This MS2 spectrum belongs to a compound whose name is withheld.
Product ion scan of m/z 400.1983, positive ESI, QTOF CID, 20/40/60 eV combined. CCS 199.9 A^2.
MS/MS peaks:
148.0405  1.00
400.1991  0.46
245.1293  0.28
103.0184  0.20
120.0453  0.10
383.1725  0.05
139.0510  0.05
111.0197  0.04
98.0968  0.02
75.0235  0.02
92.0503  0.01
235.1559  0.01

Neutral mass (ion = [M+H]+): 400.1983 - 1.0073 = 399.1910 Da.
How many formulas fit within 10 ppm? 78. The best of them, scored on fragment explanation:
C20H25N5O4 +0.9 ppm, 100%
C17H26FN5O5 -1.9 ppm, 100%
C15H26ClN9O2 +3.1 ppm, 100%
C18H30N3O5P -3.2 ppm, 100%
C14H26N9O3P +3.5 ppm, 100%
Fragment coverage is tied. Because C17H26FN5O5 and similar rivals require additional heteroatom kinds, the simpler C20H25N5O4 is chosen (+0.9 ppm; RDBE 11).
Annotated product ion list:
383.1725 C20H23N4O4+, loss of ammonia (H3N)
245.1293 C14H17N2O2+, loss of C6H9N3O2
148.0405 C8H6NO2+, loss of C12H20N4O2
139.0510 C6H7N2O2+, loss of C14H19N3O2
120.0453 C7H6NO+, loss of C13H20N4O3
111.0197 C4H3N2O2+, loss of C16H23N3O2
103.0184 C7H3O+, loss of C13H23N5O3
Fragment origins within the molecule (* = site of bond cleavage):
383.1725 *C(=O)c1ccc(C(=O)N2CCC(NC(=O)c3cc(OCC)[nH]n3)C(C)C2)cc1
245.1293 *C1CCN(C(=O)c2ccc(C(N)=O)cc2)CC1C
148.0405 *C(=O)c1ccc(C(N)=O)cc1
139.0510 *C(=O)c1cc(OCC)[nH]n1
Structure: CCOc1cc(C(=O)NC2CCN(C(=O)c3ccc(C(N)=O)cc3)CC2C)n[nH]1 (C20H25N5O4).
